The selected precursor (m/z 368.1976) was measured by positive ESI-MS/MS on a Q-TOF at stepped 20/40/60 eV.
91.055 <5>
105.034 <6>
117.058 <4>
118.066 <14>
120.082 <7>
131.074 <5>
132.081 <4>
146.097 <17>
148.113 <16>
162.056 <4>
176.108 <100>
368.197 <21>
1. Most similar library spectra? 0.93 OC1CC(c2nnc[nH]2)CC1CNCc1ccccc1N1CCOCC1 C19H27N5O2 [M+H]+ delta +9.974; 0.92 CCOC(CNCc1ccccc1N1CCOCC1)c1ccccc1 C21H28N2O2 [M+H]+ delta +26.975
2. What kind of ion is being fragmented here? [M+H]+
3. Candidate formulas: C13H27ClFN7O2 (+1.2 ppm), C21H25N3O3 (+2.0 ppm), C15H27F2N3O5 (-4.2 ppm), C14H22FN9O2 (+6.2 ppm), C14H30N3O6P (+8.4 ppm); 49 CHNOPSFCl formulas within 10 ppm
4. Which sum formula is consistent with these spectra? C21H25N3O3
5. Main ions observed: 176.108 C11H14NO+, 148.113 C10H14N+, 146.097 C10H12N+, 131.074 C9H9N+, 120.082 C8H10N+, 118.066 C8H8N+, 105.034 C7H5O+, 91.055 C7H7+
6. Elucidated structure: CN(Cc1ccccc1N1CCOCC1)C(=O)CNC(=O)c1ccccc1
